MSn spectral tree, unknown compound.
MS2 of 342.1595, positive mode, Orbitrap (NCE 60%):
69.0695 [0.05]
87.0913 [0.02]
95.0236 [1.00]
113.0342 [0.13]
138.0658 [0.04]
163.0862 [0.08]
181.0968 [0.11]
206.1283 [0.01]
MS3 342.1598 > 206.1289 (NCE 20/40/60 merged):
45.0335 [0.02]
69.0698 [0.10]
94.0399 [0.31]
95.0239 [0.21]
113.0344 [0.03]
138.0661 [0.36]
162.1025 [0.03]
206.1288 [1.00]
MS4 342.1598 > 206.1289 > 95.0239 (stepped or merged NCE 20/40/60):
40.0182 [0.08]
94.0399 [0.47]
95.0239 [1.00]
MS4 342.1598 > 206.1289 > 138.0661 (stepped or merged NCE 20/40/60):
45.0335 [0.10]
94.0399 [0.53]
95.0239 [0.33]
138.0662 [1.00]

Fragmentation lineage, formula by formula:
C14H24N5O3S+ -(C3H8N2O2S)-> C11H16N3O+ -(C7H13N)-> C4H3N2O+
C14H24N5O3S+ -(C3H8N2O2S)-> C11H16N3O+ -(C5H8)-> C6H8N3O+
Which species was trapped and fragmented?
[M+H]+
Which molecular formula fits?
C14H23N5O3S
Molecular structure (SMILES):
CNS(=O)(=O)N1CCN(C(=O)c2ccn(C3CCCC3)n2)CC1
